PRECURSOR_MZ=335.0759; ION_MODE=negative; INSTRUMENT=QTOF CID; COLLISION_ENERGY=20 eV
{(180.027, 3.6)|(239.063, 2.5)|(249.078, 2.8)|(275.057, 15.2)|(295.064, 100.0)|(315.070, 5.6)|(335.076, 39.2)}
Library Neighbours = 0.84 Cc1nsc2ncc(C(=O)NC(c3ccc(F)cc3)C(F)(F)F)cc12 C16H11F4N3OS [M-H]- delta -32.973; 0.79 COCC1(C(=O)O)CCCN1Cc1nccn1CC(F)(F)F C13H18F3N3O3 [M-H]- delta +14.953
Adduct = [M-H]-
Formula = C15H11F3N4O2
Fragments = 315.070 C15H9F2N4O2-, 295.064 C15H8FN4O2-, 275.057 C15H7N4O2-, 180.027 C9H4F2NO-
Smiles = O=C(NC(c1ccccc1)C(F)(F)F)c1ccc2n[nH]c(=O)n2c1
Name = 3-oxo-N-(2,2,2-trifluoro-1-phenylethyl)-2H,3H-[1,2,4]triazolo[4,3-a]pyridine-6-carboxamide
